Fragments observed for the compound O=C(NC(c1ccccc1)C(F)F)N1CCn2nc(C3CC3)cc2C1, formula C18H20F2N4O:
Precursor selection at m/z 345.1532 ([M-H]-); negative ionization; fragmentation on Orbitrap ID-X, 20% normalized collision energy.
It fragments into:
          m/z rel. int. [%]         label
=========================================
       41.998            18          CNO-
      144.046            20       C9H6NO-
      162.036            50      C9H5FNO-
      162.104            91      C9H12N3-
      182.042            35     C9H6F2NO-
      305.141             5    C18H17N4O-
      325.147            46   C18H18FN4O-
      345.153           100  C18H19F2N4O-
